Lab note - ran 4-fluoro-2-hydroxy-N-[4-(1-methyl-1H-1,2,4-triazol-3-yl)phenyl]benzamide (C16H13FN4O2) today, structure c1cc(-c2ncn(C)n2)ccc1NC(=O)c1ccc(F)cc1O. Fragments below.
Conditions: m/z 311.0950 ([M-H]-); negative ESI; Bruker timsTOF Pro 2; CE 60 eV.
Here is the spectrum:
89.003 (21)
91.018 (67)
103.042 (49)
111.025 (129)
117.046 (89)
118.066 (74)
129.046 (224)
130.053 (199)
131.049 (150)
158.060 (1000)
CCS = 185.4
